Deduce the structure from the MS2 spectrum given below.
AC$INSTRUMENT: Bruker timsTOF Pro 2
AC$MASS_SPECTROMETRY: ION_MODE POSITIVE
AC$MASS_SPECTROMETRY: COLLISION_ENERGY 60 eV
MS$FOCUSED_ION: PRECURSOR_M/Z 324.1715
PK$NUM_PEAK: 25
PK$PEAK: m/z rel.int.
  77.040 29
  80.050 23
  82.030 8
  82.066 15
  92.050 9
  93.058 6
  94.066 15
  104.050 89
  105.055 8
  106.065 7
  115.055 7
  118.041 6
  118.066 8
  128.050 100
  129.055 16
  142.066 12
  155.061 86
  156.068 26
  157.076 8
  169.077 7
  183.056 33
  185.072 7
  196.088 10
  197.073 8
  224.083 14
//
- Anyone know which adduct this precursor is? [M+H]+
- Formula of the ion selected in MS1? C19H22N3O2+
- Assign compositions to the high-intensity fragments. 183.056 C11H7N2O+; 155.061 C10H7N2+; 104.050 C7H6N+; 80.050 C5H6N+; 77.040 C6H5+
- Which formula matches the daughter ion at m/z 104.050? C7H6N+
- Which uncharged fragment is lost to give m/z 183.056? C8H15NO
- Structurally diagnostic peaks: 77.040 = phenyl
- Formula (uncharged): C19H21N3O2
- Structure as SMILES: O=C(c1cnc(-c2ccccc2)nc1)N(CC1CCOC1)C1CC1
